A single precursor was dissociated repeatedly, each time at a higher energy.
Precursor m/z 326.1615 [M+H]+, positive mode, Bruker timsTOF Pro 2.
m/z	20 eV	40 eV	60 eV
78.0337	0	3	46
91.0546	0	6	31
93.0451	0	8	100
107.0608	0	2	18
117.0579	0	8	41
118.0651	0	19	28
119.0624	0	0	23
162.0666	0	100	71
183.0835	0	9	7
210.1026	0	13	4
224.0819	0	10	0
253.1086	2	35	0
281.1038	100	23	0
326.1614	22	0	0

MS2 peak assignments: 281.1038 C15H13N4O2+; 253.1086 C14H13N4O+; 162.0666 C8H8N3O+; 119.0624 C7H7N2+; 118.0651 C8H8N+; 117.0579 C8H7N+; 91.0546 C7H7+
Neutral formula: C17H19N5O2
Proper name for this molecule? N,N-dimethyl-3-[(2-{3-oxo-2H,3H-[1,2,4]triazolo[4,3-a]pyridin-2-yl}ethyl)amino]benzamide
Top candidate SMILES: C(CNc1cccc(C(=O)N(C)C)c1)n1nc2ccccn2c1=O
